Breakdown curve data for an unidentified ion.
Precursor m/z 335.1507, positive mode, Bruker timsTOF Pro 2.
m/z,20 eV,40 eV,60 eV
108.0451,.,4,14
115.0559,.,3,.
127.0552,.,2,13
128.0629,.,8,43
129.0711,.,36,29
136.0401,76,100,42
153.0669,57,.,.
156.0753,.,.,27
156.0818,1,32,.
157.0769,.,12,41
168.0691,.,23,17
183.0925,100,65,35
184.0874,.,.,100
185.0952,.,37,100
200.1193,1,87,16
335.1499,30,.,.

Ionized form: [M+H]+. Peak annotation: 200.1193 C12H14N3+, 184.0874 C11H10N3+, 183.0925 C12H11N2+, 168.0691 C11H8N2+, 157.0769 C10H9N2+, 153.0669 C7H9N2O2+, 136.0401 C7H6NO2+, 108.0451 C6H6NO+. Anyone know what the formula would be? C19H18N4O2. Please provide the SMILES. c1ncc(-c2ccc(C(C)NC(=O)c3ccc(C)[nH]c3=O)cc2)cn1.
